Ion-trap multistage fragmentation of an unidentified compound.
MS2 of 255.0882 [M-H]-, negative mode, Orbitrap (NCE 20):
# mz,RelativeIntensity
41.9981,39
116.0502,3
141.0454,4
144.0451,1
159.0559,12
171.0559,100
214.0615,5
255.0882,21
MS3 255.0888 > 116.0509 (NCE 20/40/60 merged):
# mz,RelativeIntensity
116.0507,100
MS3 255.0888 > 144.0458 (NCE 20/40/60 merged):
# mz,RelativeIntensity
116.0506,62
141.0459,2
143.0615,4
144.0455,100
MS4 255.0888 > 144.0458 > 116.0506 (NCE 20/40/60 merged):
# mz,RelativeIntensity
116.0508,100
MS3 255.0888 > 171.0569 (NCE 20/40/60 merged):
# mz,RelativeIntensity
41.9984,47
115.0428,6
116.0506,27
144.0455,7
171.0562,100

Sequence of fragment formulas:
C13H11N4O2- -(C5H5N3O2)-> C8H6N-
C13H11N4O2- -(C4H5N3O)-> C9H6NO- -(CO)-> C8H6N-
C13H11N4O2- -(C3H4N2O)-> C10H7N2O-
- Predicted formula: C13H12N4O2
- Propose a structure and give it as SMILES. Cc1noc(CNC(=O)c2cc3ccccc3[nH]2)n1
